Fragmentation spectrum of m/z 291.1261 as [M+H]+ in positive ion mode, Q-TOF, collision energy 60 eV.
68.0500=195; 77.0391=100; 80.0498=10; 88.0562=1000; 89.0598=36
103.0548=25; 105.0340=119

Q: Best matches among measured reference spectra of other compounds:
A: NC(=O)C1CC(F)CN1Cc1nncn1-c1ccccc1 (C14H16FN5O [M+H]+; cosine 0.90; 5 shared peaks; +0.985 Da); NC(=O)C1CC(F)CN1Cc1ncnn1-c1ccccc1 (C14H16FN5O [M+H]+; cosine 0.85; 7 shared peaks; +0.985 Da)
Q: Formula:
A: C14H15FN4O2
Q: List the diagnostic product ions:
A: 77.0391 = phenyl
Q: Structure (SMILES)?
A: NC(=O)C1CC(F)CN1Cc1nnc(-c2ccccc2)o1
